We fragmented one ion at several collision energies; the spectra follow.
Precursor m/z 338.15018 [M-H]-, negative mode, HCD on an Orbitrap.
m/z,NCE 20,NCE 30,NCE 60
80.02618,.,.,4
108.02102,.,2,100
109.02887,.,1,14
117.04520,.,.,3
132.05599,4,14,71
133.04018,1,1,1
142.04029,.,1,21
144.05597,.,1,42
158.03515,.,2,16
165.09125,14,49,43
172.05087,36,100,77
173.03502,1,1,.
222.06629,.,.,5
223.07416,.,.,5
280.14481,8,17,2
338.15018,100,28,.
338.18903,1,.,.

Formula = C19H21N3O3
Smiles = CCCCOc1cccc(OCC(=O)Nc2nc3ccccc3[nH]2)c1
